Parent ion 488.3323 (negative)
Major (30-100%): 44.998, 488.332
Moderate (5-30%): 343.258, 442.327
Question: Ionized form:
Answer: [M+HCOO]-
Question: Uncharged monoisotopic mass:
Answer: 443.3359
Question: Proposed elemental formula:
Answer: C23H45N3O5
Question: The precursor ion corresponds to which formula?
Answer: C24H46N3O7-
Question: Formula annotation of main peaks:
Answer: 442.327 C23H44N3O5-, 343.258 C18H35N2O4-
Question: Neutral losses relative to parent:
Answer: CH2O2 (formic acid from the adduct) to 442.327
Question: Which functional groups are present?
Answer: alcohol; tertiary amine; urea; piperidine
Question: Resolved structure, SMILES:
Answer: CC(C)(C)NC(=O)N(CCCCCCN1CC(O)C(O)C(O)C1CO)C1CCCCC1
Question: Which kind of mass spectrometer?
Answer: Orbitrap ID-X
Question: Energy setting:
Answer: merged NCE 15/20/30/60
